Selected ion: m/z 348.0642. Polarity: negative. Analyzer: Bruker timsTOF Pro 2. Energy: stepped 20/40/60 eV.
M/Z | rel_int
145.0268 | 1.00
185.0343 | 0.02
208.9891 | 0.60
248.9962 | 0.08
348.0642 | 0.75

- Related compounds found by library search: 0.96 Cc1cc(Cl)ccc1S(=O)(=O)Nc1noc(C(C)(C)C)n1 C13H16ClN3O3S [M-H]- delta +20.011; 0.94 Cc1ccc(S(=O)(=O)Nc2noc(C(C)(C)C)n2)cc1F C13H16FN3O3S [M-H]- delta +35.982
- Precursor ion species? [M-H]-
- Formula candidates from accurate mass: C16H16NO6P (-0.1 ppm), C13H14F3N3O3S (+1.9 ppm), C10H21ClFN3O3S2 (+5.1 ppm), C15H21ClFNOS2 (-6.4 ppm), C21H16ClNS (+6.5 ppm); 106 CHNOPSFCl formulas within 10 ppm
- Anyone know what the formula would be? C13H14F3N3O3S
- Exercise: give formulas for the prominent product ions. 208.9891 C7H4F3O2S-, 145.0268 C7H4F3-
- functional_groups: sulfonamide; benzene ring; trifluoromethyl
- Proposed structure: CC(C)(C)c1nc(NS(=O)(=O)c2ccccc2C(F)(F)F)no1
